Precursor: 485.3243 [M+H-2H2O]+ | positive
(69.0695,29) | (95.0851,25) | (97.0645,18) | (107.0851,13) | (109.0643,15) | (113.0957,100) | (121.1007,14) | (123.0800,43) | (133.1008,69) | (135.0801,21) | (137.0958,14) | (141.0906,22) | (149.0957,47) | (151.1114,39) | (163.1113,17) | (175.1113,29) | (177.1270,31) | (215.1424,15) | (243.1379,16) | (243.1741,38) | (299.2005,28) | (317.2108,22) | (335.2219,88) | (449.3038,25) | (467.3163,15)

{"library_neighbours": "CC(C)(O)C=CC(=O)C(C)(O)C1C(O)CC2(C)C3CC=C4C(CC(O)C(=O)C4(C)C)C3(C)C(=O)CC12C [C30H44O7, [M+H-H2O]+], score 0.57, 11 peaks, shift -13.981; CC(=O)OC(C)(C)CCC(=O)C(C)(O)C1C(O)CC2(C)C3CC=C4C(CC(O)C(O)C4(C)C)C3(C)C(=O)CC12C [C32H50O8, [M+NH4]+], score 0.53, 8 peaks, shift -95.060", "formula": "C30H48O7", "np_class": "Terpenoids > Triterpenoids > Cucurbitane triterpenoids", "smiles": "CC(C)(O)CCC(=O)C(C)(O)C1C(O)CC2(C)C3CC=C4C(CC(O)C(O)C4(C)C)C3(C)C(=O)CC12C", "name": "Cucurbitacin IIb", "main_family": "Cucurbitaceae", "instrument": "Orbitrap ID-X", "collision_energy": "NCE 30"}
